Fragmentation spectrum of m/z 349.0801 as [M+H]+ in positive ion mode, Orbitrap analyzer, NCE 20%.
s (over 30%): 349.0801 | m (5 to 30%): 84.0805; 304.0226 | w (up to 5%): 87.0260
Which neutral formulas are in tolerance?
C10H17ClF3N4O2P (-0.4 ppm), C12H14F6N2OS (-0.8 ppm), C14H21ClN2O2S2 (-1.4 ppm), C13H13N6O4P (-2.2 ppm); 60 CHNOPSFCl formulas within 5 ppm
Which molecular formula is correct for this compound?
C14H21ClN2O2S2
Top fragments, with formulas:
304.0226 C12H15ClNO2S2+; 84.0805 C5H10N+
Annotated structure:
CN(C)CC1CSCCCN1S(=O)(=O)c1cccc(Cl)c1
